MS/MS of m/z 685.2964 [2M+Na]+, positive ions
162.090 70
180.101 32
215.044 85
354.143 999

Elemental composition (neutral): C17H21N3O4. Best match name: 3-{1-[2-(2-oxo-2,3-dihydro-1H-1,3-benzodiazol-1-yl)acetyl]piperidin-2-yl}propanoic acid. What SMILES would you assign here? O=C(O)CCC1CCCCN1C(=O)Cn1c(=O)[nH]c2ccccc21. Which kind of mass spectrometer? Bruker timsTOF Pro 2. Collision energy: 60 eV. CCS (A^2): 243.8.
